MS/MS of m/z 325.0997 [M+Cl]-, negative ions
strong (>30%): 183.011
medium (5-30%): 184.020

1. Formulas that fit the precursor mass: C12H19F5O2 (-0.8 ppm), C12H22N2O4S (+0.9 ppm), C15H21F3S (-4.5 ppm), C14H24Cl2N2 (-4.7 ppm); 14 CHNOPSFCl formulas within 5 ppm
2. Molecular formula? C12H22N2O4S
3. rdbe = 3
4. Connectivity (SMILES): COC1(CNC(=O)N2CCS(=O)(=O)CC2C)CCC1
5. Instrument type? Orbitrap ID-X
6. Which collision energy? NCE 60
